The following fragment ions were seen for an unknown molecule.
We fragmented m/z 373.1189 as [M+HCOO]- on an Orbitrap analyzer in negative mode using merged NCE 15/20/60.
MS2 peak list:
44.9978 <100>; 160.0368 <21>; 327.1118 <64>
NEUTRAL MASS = 328.1212
FORMULA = C21H16N2O2
RDBE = 15
SMILES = O=C(NCc1cncc(-c2ccco2)c1)c1cccc2ccccc12
